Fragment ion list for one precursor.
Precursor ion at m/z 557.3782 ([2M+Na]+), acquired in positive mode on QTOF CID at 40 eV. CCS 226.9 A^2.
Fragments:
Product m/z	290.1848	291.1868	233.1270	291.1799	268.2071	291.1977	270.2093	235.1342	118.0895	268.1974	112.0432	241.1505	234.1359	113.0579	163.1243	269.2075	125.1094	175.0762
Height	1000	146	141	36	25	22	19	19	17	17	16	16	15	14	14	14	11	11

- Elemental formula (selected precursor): C28H50N6NaO4+
- Fragment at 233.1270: C11H18N2NaO2+
- Molecular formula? C14H25N3O2
- Degrees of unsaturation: 4
- Which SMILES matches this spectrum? CCN1CCC1C(=O)N(C)C1CCCN(C(C)=O)C1
- Compound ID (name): N-(1-acetylpiperidin-3-yl)-1-ethyl-N-methylazetidine-2-carboxamide
